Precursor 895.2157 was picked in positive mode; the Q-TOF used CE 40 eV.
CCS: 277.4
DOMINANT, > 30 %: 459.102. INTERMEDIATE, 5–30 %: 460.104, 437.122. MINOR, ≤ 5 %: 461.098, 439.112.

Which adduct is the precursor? [2M+Na]+
Composition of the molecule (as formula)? C20H24N2O5S2
Any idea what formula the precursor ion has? C40H48N4NaO10S4+
